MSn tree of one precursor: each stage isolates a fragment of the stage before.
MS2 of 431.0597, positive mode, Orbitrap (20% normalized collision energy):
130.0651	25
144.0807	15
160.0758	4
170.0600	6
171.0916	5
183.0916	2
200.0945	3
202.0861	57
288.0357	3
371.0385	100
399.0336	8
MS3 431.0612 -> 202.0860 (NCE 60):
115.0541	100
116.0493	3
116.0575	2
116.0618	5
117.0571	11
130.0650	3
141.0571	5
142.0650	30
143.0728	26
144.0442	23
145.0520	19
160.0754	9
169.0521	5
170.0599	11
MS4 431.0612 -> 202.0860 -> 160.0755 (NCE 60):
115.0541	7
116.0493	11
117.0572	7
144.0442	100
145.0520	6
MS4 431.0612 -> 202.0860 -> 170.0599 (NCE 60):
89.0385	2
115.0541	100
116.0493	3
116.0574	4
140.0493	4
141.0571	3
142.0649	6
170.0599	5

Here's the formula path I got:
C20H20BrN2O4+ -(C8H8BrNO2)-> C12H12NO2+ -(C2H2O)-> C10H10NO+
C20H20BrN2O4+ -(C8H8BrNO2)-> C12H12NO2+ -(CH4O)-> C11H8NO+
1. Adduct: [M+H]+
2. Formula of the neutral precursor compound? C20H19BrN2O4
3. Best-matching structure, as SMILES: C(=O)(COc1ccc(Br)cc1)NC(Cc1c[nH]c2ccccc12)C(=O)OC
